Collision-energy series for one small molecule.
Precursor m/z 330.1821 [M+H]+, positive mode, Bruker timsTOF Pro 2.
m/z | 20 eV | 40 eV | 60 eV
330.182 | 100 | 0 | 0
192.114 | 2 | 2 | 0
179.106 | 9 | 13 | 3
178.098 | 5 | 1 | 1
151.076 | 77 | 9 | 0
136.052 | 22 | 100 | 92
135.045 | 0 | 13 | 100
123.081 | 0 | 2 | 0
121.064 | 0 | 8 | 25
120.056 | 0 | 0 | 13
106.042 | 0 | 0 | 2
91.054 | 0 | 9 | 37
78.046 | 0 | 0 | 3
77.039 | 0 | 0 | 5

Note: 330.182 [C18H24N3O3+] is the top peak at low CE, replaced by 135.045 [C8H7O2+] once the energy is high.
Question: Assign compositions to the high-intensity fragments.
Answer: 151.076 C9H11O2+, 135.045 C8H7O2+, 121.064 C8H9O+, 120.056 C6H6N3+, 91.054 C7H7+
Question: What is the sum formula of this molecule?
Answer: C18H23N3O3
Question: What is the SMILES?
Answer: COc1cccc(CNc2ccc(N3CCOCC3)cn2)c1OC
